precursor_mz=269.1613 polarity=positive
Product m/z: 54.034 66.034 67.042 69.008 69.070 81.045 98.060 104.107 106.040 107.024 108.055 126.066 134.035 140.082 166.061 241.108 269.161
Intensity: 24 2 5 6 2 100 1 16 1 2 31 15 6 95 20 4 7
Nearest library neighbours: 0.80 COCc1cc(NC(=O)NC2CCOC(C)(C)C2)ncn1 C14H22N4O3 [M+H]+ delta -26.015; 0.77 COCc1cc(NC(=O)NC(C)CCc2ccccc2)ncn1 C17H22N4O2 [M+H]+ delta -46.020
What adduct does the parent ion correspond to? [M+H]+
Top-ranked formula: C12H20N4O3
Determine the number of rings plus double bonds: 5
2D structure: COCc1ccnc(NC(=O)NC(CO)C(C)C)n1
Instrument: Orbitrap ID-X, MSn scans merged into one pseudo-MS2
CE: merged NCE 20/30/40/60
